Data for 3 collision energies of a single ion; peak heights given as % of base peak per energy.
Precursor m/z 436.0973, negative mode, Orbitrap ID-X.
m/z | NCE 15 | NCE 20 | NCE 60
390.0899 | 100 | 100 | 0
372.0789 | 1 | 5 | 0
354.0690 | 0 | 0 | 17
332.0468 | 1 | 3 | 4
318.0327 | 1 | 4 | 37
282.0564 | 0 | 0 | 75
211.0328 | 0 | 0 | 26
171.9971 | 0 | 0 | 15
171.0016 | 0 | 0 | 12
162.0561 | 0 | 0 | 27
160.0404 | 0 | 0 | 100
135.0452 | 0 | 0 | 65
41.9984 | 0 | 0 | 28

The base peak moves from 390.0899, C20H18ClFNO4-, at the lowest energy to 160.0404, C9H6NO2-, at the highest.
Question: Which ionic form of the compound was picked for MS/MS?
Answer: [M+HCOO]-
Question: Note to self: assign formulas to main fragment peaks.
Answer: 390.0899 C20H18ClFNO4-, 354.0690 C20H14ClFNO2-, 318.0327 C19H9ClNO2-, 171.9971 C7H4ClFNO-, 171.0016 C8H5ClFO-, 162.0561 C9H8NO2-, 160.0404 C9H6NO2-, 135.0452 C8H7O2-
Question: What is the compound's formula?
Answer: C20H19ClFNO4
Question: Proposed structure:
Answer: N(C(=O)c1ccc(F)c(Cl)c1)C1c2cc(C(C)=O)ccc2OC(C)(C)C1O
Question: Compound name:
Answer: Tonabersat
